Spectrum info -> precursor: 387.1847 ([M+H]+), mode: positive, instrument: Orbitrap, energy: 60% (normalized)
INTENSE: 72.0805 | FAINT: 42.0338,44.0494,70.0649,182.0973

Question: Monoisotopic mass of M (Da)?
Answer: 386.1776
Question: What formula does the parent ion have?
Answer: C20H27N4O2S+
Question: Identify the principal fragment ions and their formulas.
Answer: 72.0805 C4H10N+
Question: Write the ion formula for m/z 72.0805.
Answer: C4H10N+
Question: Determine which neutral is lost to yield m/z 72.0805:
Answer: C16H17N3O2S
Question: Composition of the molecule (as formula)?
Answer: C20H26N4O2S
Question: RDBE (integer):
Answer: 10
Question: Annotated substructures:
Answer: amide; tertiary amine; thioether; benzene ring; pyrimidine
Question: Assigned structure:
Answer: CN(C)CCn1c2c(c(SCC(=O)NCc3ccccc3)nc1=O)CCC2
